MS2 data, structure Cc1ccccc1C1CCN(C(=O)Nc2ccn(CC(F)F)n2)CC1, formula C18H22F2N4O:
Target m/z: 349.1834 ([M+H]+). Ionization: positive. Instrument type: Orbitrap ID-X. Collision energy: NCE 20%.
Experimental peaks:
84.081 : 2 (C5H10N+)
160.112 : 4 (C11H14N+)
174.047 : 45 (C6H6F2N3O+)
176.143 : 96 (C12H18N+)
202.123 : 6 (C13H16NO+)
349.183 : 100 (C18H23F2N4O+)
